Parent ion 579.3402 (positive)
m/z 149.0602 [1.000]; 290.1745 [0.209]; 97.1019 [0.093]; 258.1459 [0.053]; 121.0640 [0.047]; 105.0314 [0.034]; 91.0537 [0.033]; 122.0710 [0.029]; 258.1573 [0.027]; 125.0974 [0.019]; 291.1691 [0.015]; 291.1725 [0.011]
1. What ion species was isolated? [2M+H]+
2. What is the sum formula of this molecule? C17H23NO3
3. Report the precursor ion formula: C34H47N2O6+
4. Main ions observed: 290.1745 C17H24NO3+, 149.0602 C9H9O2+, 97.1019 C7H13+
5. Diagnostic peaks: 91.0537 = benzyl/tropylium
6. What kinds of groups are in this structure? ester, amide, methoxy, benzene ring
7. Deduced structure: O(C)C(=O)c1ccc(CNC(=O)CC2CCCCC2)cc1
8. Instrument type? Bruker timsTOF Pro 2
9. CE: 60 eV
10. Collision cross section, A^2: 245.6
